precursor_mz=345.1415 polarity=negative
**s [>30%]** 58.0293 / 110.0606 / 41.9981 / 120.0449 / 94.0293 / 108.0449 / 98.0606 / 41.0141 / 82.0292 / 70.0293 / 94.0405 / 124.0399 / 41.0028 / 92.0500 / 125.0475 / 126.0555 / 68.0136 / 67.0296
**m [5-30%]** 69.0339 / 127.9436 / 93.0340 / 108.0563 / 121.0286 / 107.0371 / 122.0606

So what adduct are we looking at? [M-H]-. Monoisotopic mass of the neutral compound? 346.1488. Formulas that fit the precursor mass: C24H23Cl (-0.2 ppm), C13H22N4O7 (-0.2 ppm), C14H20F6N2O (+2.3 ppm), C10H23FN4O8 (-3.5 ppm), C11H27N2O8P (-5.0 ppm); 35 CHNOPSFCl formulas within 5 ppm. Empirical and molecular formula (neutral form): C13H22N4O7. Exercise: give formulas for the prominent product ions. 120.0449 C7H6NO-; 110.0606 C6H8NO-; 108.0449 C6H6NO-; 98.0606 C5H8NO-; 82.0292 C4H4NO-; 58.0293 C2H4NO-; 41.9981 CNO-; 41.0141 CHN2-. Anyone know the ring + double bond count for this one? 5. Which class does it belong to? Organic acids and derivatives > Carboxylic acids and derivatives > Carboxylic acid derivatives. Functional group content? carboxylic acid, amide, alcohol, methoxy, guanidine. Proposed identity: Laninamivir. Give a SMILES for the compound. COC(C(O)CO)C1OC(C(=O)O)=CC(N=C(N)N)C1NC(C)=O. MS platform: Orbitrap ID-X. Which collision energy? NCE 60%.
